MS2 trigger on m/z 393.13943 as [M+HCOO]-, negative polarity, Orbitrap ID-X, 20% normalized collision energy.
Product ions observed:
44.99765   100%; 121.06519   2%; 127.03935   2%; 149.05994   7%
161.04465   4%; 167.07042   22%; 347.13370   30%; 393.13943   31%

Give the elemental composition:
C15H24O9
What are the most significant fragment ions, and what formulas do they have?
347.13370 C15H23O9-; 167.07042 C9H11O3-; 44.99765 CHO2-
Annotated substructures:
alcohol, glycoside
Please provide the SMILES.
CC1(O)CC(O)C2C=COC(OC3OC(CO)C(O)C(O)C3O)C21
Q: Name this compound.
Ajugol
